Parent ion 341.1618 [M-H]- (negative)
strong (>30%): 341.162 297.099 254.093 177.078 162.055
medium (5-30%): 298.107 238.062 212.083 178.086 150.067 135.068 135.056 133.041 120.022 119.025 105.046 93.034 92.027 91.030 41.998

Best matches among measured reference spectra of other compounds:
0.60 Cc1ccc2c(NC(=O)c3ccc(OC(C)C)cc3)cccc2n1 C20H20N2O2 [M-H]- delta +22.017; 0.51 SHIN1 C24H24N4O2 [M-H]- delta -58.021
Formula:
C18H22N4O3
Annotated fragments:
298.107 C15H14N4O3-; 297.099 C15H13N4O3-; 254.093 C14H12N3O2-; 177.078 C8H9N4O-; 162.055 C7H6N4O-
Substructure-indicative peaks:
41.998 = cyanate
Proposed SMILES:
CC(C)Oc1ccc(C(=O)Nc2nn(C)c3c2C(C)CC(=O)N3)cc1
MS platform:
Orbitrap ID-X, MSn scans merged into one pseudo-MS2
Which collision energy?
NCE 20/40/45/60 merged
